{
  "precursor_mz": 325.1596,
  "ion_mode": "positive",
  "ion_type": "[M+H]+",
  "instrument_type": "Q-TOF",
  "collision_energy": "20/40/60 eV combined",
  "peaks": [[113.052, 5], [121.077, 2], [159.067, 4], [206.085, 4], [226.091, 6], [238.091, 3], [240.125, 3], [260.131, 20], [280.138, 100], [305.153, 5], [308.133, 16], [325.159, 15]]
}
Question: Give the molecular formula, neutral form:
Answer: C14H18F2N6O
Question: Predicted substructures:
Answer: amide, aniline nitrogen, pyrazole, pyrimidine
Question: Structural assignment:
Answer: Cc1cc(C(F)F)n(-c2cc(NC(C(N)=O)C(C)C)ncn2)n1
